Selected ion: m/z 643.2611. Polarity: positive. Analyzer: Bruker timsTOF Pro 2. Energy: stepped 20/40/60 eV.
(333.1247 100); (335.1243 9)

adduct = [2M+Na]+
formula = C15H22N2O3S
